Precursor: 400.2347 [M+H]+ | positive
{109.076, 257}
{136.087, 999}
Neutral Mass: 399.2270
Formula: C21H29N5O3
Fragments: 136.087 C7H10N3+, 109.076 C6H9N2+
Rdbe: 10
Smiles: COc1cc(NC2CCN(C(=O)C3NCCc4c3cnn4C)CC2)cc(OC)c1
Instrument: Bruker timsTOF Pro 2
Collision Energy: 60 eV
Ccs: 194.1
